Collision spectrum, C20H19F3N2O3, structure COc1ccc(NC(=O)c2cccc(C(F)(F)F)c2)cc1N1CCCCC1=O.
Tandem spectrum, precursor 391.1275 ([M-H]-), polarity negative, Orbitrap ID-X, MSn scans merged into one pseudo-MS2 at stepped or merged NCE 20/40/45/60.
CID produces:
231.077 <100> 391.128 <82> 376.103 <58> 175.015 <53> 175.051 <41> 293.054 <30> 320.041 <20> 149.036 <18> 347.065 <17> 148.028 <16> 145.027 <14> 305.054 <11> 41.998 <7> 187.051 <7> 320.078 <5> 159.020 <5>
